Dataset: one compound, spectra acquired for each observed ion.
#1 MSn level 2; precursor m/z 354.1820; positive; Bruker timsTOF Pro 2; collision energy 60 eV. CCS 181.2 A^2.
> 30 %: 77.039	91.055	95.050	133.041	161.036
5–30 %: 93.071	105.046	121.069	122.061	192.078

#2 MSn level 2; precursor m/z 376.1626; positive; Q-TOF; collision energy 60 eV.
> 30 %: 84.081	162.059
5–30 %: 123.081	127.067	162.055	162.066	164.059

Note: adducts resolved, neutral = 353.1747 from 354.1820 as [M+H]+, 353.1734 from 376.1626 as [M+Na]+.
1. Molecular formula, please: C20H23N3O3
2. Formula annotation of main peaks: from the [M+H]+ precursor, 161.036 C8H5N2O2+; 133.041 C7H5N2O+; 95.050 C6H7O+; 91.055 C7H7+; 77.039 C6H5+
3. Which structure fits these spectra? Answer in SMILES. Cc1cc(C(=O)N2CCCCCC2c2ccc(C)o2)c2c(C)noc2n1
